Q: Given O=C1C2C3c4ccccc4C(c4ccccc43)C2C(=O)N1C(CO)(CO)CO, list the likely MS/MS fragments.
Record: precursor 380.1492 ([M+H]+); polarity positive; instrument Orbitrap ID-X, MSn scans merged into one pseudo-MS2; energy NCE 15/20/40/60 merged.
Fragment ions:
mz	RA
184.060	100
362.138	89
136.039	81
110.023	20
108.044	11
82.005	11
80.013	8
138.055	8
